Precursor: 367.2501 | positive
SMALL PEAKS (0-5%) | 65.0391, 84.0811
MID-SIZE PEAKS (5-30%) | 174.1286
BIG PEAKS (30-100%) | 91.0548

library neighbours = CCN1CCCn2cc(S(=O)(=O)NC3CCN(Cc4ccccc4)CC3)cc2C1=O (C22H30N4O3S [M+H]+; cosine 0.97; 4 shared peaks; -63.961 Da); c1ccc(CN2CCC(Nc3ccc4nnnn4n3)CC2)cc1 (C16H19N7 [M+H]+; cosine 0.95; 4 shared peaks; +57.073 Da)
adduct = [M+H]+
formula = C22H30N4O
fragments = 174.1286 C12H16N+; 91.0548 C7H7+
smiles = Cc1c(NC(=O)C2CCCCN2Cc2ccccc2)cnn1C1CCCC1
instrument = Bruker timsTOF Pro 2
collision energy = 60 eV
ccs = 196.1
